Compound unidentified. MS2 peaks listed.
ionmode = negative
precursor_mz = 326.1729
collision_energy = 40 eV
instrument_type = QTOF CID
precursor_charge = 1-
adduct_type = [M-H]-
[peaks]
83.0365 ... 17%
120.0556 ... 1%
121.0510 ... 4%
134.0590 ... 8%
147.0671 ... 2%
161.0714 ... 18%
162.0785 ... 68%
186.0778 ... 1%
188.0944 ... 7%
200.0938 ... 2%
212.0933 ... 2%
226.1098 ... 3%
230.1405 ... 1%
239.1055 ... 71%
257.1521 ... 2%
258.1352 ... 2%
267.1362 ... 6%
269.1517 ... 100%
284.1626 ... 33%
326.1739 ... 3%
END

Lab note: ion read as [M-H]-, so M = 326.1729 + 1.0073 = 327.1802 Da.
Accurate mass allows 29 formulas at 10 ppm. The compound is C16H21N7O (-1.8 ppm, 10 rings plus double bonds).
With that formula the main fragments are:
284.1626 C14H18N7-, loss of C2H2O
188.0944 C9H10N5-, loss of C7H10N2O
162.0785 C7H8N5-, loss of C9H12N2O
161.0714 C9H9N2O-, loss of C7H11N5
121.0510 C5H5N4-, loss of C11H15N3O
Fragment-to-structure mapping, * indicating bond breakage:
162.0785 *Nc1cc(CC)nc2ncnn12
121.0510 *c1cc(*)n2ncnc2n1
Structure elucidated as CCc1cc(NC2CCC(Cc3nnc(C)o3)C2)n2ncnc2n1; its formula is C16H21N7O.
